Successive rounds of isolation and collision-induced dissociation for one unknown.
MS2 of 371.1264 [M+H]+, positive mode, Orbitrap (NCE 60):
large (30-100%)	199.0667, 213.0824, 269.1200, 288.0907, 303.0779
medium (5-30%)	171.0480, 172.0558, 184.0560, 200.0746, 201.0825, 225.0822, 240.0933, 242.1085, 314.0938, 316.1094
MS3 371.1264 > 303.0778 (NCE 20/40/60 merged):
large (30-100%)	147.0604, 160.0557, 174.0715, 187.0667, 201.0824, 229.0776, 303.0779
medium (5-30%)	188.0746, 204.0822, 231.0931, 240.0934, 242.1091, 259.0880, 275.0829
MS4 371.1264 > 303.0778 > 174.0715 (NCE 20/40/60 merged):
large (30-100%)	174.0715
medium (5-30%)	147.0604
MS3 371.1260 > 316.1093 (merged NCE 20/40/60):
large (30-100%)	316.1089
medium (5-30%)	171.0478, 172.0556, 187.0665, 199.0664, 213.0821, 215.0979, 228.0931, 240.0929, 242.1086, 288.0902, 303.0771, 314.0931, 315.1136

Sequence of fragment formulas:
C17H16FN6O3+ -(CH8O3)-> C16H8FN6+
1. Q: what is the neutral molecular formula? C17H15FN6O3
2. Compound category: Pyridines and derivatives / Phenylpyridines
3. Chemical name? Tedizolid
4. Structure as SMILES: Cn1nnc(-c2ccc(-c3ccc(N4CC(CO)OC4=O)cc3F)cn2)n1
